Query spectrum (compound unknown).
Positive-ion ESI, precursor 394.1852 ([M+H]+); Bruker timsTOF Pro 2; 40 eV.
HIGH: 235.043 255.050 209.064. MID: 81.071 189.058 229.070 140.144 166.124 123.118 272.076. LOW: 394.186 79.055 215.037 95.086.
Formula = C19H22F3N5O
Groups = urea; pyridine; pyrrolidine; pyrazole; trifluoromethyl
Smiles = c1ccnc(-n2ccc(NC(=O)N3CCCC3C3CCCC3)n2)c1C(F)(F)F
